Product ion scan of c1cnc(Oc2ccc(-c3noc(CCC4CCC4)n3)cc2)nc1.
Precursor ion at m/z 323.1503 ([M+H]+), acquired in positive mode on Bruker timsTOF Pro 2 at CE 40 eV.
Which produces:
155.0617 [16] [C10H7N2+]
170.0723 [55]
198.0674 [44]
211.0748 [21]
213.0780 [73] [C11H9N4O+]
214.0643 [59]
252.1135 [84]
254.0806 [51] [C13H10N4O2+]
280.1453 [22]
295.1199 [100] [C16H15N4O2+]
323.1506 [18] [C18H19N4O2+]
Collision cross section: 194.1
